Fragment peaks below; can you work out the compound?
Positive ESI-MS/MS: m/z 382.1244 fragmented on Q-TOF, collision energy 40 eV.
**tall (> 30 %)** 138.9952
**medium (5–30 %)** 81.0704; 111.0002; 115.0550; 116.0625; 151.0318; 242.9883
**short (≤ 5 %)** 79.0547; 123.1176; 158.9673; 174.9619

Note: [M+H]+ assumed; M = 382.1244 - 1.0073 = 381.1171 Da.
Formula: C19H24ClNO3S, +1.5 ppm, RDBE 8 (one of 126 candidates at 10 ppm).
Peak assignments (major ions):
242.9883 C10H8ClO3S+, loss of C9H17N
111.0002 C6H4Cl+, loss of C13H21NO3S
81.0704 C6H9+, loss of C13H16ClNO3S
Our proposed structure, O=C(NC1CC1C1CCCCC1)C1(S(=O)(=O)c2ccc(Cl)cc2)CC1, matches the formula C19H24ClNO3S.
